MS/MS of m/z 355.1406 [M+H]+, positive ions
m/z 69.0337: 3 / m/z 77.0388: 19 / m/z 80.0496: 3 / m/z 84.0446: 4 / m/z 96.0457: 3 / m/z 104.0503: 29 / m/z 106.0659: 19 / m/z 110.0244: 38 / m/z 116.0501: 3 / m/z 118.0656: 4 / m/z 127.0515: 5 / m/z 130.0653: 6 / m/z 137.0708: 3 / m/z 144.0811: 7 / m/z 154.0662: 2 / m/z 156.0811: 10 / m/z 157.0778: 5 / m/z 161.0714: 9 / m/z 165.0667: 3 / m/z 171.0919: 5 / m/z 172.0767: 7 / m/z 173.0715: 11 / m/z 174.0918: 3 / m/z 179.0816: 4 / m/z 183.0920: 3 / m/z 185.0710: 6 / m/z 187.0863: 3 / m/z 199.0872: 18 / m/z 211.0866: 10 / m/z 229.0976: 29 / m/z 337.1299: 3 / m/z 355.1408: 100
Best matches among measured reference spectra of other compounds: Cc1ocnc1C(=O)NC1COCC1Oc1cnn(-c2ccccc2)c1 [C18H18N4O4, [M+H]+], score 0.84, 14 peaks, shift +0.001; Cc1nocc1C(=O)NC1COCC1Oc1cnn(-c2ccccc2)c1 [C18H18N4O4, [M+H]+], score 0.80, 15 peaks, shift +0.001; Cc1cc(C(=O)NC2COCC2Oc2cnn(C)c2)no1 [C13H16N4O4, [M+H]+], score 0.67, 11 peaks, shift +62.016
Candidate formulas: C11H18N10O2S (-0.5 ppm), C18H18N4O4 (+1.5 ppm), C11H20F6N4S (+5.8 ppm), C18H18F4N2O (-6.2 ppm), C13H24FN2O6P (-6.4 ppm); 77 CHNOPSFCl formulas within 10 ppm
Deduce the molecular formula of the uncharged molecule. C18H18N4O4
Ring/double-bond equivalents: 12
Putative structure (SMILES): Cc1conc1C(=O)NC1COCC1Oc1cnn(-c2ccccc2)c1
Compound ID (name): 4-methyl-N-[(3S,4S)-4-[(1-phenyl-1H-pyrazol-4-yl)oxy]oxolan-3-yl]-1,2-oxazole-3-carboxamide
Which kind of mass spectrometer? Bruker timsTOF Pro 2
Which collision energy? 20/40/60 eV combined
CCS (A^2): 179.8
